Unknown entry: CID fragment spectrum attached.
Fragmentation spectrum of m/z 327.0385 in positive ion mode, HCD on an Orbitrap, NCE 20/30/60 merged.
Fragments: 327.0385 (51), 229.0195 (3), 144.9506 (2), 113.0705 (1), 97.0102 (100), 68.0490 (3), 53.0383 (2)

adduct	[M+H]+
neutral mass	326.0314
precursor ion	C14H16ClN2OS2+
formula	C14H15ClN2OS2
rdbe	8
smiles	c1(CN2CCC(NC(=O)c3ccc(Cl)s3)C2)ccsc1
